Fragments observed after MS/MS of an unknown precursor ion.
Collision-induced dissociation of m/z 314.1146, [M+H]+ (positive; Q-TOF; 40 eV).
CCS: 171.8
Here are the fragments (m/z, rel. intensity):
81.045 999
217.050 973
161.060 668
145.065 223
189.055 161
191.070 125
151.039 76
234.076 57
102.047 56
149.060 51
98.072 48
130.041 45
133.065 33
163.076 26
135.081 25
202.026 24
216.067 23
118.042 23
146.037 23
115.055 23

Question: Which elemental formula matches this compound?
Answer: C16H15N3O4
Question: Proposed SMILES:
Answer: COc1ccc2c(CC(=O)NCc3cc[nH]n3)cc(=O)oc2c1
